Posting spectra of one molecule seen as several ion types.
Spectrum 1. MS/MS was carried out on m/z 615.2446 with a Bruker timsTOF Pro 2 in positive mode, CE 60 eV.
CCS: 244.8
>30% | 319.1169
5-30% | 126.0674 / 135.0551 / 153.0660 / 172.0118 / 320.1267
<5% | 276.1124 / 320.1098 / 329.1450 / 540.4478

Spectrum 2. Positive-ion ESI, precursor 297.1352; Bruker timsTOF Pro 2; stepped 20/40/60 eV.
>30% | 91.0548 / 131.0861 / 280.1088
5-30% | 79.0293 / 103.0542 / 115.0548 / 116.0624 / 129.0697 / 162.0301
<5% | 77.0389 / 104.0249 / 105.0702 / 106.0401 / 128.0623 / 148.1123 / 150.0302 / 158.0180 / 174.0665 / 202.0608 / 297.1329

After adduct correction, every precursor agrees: 296.1277 from 615.2446 as [2M+Na]+; 296.1279 from 297.1352 as [M+H]+.
Question: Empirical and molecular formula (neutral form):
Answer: C16H16N4O2
Question: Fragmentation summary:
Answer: from the [M+H]+ precursor, 280.1088 C16H14N3O2+, 162.0301 C7H4N3O2+, 131.0861 C10H11+, 91.0548 C7H7+, 79.0293 C4H3N2+
Question: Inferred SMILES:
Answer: c1ccccc1C1CCN(C(=O)c2nccnc2C(N)=O)C1
